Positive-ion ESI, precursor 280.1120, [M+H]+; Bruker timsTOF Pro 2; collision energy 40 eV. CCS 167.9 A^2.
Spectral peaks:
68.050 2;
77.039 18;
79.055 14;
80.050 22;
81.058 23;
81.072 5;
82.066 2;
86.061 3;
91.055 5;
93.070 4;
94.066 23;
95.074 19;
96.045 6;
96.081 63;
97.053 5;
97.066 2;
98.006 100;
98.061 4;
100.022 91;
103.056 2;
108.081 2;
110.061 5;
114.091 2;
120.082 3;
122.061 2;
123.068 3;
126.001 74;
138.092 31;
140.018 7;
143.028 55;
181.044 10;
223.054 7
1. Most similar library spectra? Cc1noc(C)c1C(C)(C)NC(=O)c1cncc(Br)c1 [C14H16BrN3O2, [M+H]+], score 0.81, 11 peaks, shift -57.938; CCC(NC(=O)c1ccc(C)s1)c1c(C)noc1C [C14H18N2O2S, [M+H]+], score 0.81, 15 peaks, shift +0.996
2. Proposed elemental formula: C13H17N3O2S
3. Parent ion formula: C13H18N3O2S+
4. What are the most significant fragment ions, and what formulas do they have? 143.028 C5H7N2OS+; 138.092 C8H12NO+; 126.001 C5H4NOS+; 100.022 C4H6NS+; 98.006 C4H4NS+; 96.081 C6H10N+; 94.066 C6H8N+; 81.058 C5H7N+
5. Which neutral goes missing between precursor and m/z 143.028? C8H11NO
6. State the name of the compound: N-[1-(3,5-dimethyl-1,2-oxazol-4-yl)propyl]-2-methyl-1,3-thiazole-5-carboxamide
7. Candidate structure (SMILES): CCC(NC(=O)c1cnc(C)s1)c1c(C)noc1C
